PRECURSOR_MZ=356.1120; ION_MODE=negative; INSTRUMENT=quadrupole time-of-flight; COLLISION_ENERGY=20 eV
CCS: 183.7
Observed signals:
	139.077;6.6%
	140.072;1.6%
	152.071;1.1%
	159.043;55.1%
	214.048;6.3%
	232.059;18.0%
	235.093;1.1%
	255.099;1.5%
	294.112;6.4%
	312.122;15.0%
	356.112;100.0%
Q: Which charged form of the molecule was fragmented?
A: [M-H]-
Q: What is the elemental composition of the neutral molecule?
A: C17H18F3NO4
Q: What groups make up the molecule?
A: carboxylic acid; amide; benzene ring; trifluoromethyl
Q: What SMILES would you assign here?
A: O=C(O)CN(Cc1ccc(C(F)(F)F)cc1)C(=O)C1CC2CCC1O2
